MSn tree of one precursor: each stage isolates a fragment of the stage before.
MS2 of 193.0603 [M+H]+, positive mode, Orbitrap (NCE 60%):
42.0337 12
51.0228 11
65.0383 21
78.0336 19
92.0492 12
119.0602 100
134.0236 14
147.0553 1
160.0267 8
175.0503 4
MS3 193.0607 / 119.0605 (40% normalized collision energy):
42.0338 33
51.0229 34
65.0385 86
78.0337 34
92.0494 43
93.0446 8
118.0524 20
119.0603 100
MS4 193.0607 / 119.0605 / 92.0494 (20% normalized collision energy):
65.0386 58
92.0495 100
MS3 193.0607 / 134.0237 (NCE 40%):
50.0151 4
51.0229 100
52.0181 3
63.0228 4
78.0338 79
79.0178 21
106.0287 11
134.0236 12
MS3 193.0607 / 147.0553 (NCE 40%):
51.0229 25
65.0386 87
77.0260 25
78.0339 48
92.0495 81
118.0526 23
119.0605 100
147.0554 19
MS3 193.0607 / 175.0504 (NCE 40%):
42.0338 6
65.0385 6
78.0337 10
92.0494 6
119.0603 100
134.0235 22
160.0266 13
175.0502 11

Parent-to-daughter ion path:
C9H9N2O3+, minus C2H2O3 gives C7H7N2+, minus CHN gives C6H6N+
C9H9N2O3+, minus C2H5NO gives C7H4NO2+
C9H9N2O3+, minus CH2O2 gives C8H7N2O+
C9H9N2O3+, minus H2O gives C9H7N2O2+
formula: C9H8N2O3
smiles: Cn1cc(-c2ccoc2C(=O)O)cn1
